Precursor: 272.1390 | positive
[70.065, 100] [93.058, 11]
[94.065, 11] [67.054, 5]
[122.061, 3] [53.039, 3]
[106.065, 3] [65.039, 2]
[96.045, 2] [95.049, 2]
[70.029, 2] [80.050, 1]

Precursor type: [M+H]+. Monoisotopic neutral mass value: 271.1321. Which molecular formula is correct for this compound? C15H17N3O2. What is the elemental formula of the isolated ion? C15H18N3O2+. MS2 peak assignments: 94.065 C6H8N+, 93.058 C6H7N+, 70.065 C4H8N+. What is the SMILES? Cc1ccc(NC(=O)N2CCCC2c2ccon2)cc1. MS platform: Orbitrap ID-X. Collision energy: 60% (normalized).
